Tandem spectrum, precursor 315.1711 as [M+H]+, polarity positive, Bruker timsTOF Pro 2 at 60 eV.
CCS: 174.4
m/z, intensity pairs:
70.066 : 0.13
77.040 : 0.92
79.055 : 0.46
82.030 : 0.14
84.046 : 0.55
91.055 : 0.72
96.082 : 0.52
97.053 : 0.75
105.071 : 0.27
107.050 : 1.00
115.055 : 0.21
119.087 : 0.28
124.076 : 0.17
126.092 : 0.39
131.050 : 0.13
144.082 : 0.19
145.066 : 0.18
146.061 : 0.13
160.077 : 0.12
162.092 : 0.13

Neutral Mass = 314.1630
Formula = C18H22N2O3
Smiles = CCCc1nc(C)c(C(=O)N2Cc3ccccc3OCC2C)o1
Name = 3-methyl-4-(4-methyl-2-propyl-1,3-oxazole-5-carbonyl)-2,3,4,5-tetrahydro-1,4-benzoxazepine
